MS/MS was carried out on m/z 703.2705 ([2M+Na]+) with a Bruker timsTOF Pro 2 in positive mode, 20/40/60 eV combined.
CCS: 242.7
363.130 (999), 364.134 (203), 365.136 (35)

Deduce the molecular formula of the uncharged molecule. C17H19F3N2O2. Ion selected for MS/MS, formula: C34H38F6N4NaO4+.
